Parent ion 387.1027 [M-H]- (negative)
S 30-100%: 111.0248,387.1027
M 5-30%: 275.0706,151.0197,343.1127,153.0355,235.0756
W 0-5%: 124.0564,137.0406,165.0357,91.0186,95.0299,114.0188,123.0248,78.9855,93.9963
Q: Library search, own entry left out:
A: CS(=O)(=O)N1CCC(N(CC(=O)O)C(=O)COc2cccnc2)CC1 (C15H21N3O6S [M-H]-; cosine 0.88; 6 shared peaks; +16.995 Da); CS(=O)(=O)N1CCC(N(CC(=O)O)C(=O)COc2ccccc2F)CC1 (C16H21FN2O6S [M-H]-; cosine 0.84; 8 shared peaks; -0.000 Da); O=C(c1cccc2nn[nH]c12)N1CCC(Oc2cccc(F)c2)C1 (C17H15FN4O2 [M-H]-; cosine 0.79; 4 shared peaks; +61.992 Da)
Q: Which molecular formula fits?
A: C16H21FN2O6S
Q: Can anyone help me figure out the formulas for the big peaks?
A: 343.1127 C15H20FN2O4S-, 275.0706 C10H15N2O5S-, 235.0756 C8H15N2O4S-, 153.0355 C8H6FO2-, 151.0197 C8H4FO2-, 137.0406 C8H6FO-, 124.0564 C7H7FN-, 111.0248 C6H4FO-
Q: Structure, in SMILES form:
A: CS(=O)(=O)N1CCC(N(CC(=O)O)C(=O)COc2ccc(F)cc2)CC1
Q: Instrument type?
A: Bruker timsTOF Pro 2
Q: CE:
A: stepped 20/40/60 eV
Q: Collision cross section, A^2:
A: 185.2
